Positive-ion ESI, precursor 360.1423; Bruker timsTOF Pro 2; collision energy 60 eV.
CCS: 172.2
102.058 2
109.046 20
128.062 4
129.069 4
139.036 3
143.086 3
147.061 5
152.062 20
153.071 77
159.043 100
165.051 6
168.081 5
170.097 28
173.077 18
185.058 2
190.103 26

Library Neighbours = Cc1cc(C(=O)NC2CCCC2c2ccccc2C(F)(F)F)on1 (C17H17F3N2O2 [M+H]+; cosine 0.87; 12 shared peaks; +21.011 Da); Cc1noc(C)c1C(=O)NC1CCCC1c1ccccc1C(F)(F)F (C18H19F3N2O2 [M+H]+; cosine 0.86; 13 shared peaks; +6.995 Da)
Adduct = [M+H]+
Formula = C17H20F3NO4
Smiles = C1(NC(=O)C(C)(OC)C(=O)O)CCCC1c1ccccc1C(F)(F)F
